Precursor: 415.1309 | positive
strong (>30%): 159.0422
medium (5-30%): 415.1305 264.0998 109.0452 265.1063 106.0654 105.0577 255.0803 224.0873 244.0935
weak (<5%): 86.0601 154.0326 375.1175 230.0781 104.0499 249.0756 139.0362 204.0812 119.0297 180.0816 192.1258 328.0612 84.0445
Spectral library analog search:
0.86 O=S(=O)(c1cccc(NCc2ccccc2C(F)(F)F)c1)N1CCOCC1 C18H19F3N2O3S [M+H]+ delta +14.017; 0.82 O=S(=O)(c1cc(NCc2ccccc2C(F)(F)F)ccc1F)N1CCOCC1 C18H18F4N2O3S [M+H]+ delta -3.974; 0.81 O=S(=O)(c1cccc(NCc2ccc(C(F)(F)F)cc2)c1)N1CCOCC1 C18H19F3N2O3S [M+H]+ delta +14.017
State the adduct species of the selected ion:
[M+H]+
Neutral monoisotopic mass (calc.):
414.1225
Candidate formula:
C19H21F3N2O3S
Elemental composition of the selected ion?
C19H22F3N2O3S+
Q: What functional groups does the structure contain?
aniline nitrogen; sulfonamide; benzene ring; morpholine; trifluoromethyl
Enter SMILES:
FC(F)(F)c1ccccc1CNc1ccc(C)c(S(=O)(=O)N2CCOCC2)c1
MS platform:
Bruker timsTOF Pro 2
Collision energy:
stepped 20/40/60 eV
CCS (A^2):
193.0
